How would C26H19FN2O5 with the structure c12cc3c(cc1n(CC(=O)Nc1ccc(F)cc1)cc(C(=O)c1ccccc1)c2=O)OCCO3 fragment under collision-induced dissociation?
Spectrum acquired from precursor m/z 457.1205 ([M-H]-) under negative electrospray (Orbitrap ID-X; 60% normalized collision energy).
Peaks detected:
110.0402: 12
159.0312: 26
185.0466: 14
187.0259: 17
208.0750: 7
220.0751: 7
234.0540: 7
236.0697: 98
250.0489: 100
262.0490: 9
264.0645: 87
276.0644: 10
278.0436: 22
290.0438: 8
292.0593: 9
306.0749: 19
